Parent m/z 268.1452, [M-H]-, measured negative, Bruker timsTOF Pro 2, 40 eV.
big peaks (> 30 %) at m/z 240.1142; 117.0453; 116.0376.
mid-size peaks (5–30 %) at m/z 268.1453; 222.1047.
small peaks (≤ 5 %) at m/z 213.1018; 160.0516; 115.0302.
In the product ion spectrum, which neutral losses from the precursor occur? C2H4 (ethylene) to 240.1142
MolecularFormula: C16H19N3O
Canonical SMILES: CC1CC2(CCC2)CN1C(=O)c1cccc2[nH]cnc12
